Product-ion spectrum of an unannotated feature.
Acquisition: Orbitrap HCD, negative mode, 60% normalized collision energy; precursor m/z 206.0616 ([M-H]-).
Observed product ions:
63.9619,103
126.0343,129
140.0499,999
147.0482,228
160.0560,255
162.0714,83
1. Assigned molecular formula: C11H10FNO2
2. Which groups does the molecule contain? carboxylic acid, benzene ring, indole, aryl fluoride
3. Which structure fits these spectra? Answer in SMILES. Cc1[nH]c2ccc(F)cc2c1CC(=O)O
